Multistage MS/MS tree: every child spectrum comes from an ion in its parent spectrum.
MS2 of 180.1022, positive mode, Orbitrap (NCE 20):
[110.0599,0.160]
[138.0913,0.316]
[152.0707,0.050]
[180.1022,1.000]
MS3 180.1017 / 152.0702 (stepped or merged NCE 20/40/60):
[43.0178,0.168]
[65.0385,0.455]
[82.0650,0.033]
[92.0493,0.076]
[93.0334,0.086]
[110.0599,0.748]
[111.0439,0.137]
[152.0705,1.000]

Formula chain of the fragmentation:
C10H14NO2+, minus C2H4 gives C8H10NO2+
Question: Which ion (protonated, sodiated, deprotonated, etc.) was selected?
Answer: [M+H]+
Question: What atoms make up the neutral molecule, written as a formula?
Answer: C10H13NO2
Question: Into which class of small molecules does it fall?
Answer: Benzene and substituted derivatives / Anilides
Question: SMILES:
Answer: CCOc1ccc(NC(C)=O)cc1
Question: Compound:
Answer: phenacetin
